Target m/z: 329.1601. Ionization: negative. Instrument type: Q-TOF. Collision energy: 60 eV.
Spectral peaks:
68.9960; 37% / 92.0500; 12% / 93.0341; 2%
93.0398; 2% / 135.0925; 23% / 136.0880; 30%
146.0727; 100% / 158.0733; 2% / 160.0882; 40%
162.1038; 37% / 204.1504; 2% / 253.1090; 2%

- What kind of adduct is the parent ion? [M-H]-
- Empirical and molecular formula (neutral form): C15H21F3N4O
- What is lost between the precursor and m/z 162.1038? C6H8F3NO
- Canonical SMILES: Cc1nc(C)c(C)c(N2CCCC(C(=O)NCC(F)(F)F)C2)n1
